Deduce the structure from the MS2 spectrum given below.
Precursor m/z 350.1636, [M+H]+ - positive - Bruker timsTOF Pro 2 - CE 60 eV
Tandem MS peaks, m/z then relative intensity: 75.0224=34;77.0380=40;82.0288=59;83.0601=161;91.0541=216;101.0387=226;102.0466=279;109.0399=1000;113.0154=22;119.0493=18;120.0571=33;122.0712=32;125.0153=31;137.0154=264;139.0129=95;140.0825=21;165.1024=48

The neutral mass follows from [M+H]+ as 350.1636 - 1.0073 = 349.1563 Da.
54 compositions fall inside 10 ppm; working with C18H24ClN3O2 (+1.8 ppm; RDBE 8).
Taking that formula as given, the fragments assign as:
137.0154 C8H6Cl+, loss of C10H19N3O2
109.0399 C5H5N2O+, loss of C13H20ClNO
102.0466 C8H6+, loss of C10H19ClN3O2
101.0387 C8H5+, loss of C10H20ClN3O2
91.0541 C7H7+, loss of C11H18ClN3O2; benzyl/tropylium
83.0601 C4H7N2+, loss of C14H18ClNO2
82.0288 C4H4NO+, loss of C14H21ClN2O
Likely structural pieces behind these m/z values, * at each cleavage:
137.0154 *CC(*)c1ccc(Cl)cc1
109.0399 *C(=O)c1cnn(*)c1C
83.0601 *c1cnn(*)c1C
Structure: Cc1c(C(=O)N(C)C(CO)c2ccc(Cl)cc2)cnn1CC(C)C (C18H24ClN3O2).
